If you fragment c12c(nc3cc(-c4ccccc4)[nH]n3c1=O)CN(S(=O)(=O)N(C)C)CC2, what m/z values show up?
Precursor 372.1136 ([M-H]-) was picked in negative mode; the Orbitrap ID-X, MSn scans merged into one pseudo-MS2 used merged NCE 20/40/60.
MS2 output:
# INTENSE (30-100%)
263.094
# MODERATE (5-30%)
160.052,207.069,208.077,232.064,233.072,235.088,236.083,237.091,249.078,261.078,372.113
# FAINT (0-5%)
41.998,117.046,140.051,181.053,219.056,220.064,234.080
